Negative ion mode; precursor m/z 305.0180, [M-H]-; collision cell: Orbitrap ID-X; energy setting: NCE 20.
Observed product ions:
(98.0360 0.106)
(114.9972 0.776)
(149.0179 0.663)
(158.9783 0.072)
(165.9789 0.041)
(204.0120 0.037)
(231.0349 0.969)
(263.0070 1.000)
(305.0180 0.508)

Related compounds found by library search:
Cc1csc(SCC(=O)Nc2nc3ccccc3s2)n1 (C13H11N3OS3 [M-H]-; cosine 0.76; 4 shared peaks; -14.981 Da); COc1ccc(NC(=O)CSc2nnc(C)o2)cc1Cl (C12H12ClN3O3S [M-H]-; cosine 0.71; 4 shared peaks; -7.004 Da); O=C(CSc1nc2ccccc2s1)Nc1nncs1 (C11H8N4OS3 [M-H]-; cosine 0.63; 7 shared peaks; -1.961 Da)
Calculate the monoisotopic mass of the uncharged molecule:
306.0245
What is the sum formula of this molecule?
C12H10N4O2S2
Product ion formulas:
263.0070 C10H7N4OS2-; 158.9783 C8HNOS-; 149.0179 C7H5N2S-; 114.9972 C3H3N2OS-
Connectivity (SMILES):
Cc1nnc(SCC(=O)Nc2nc3ccccc3s2)o1
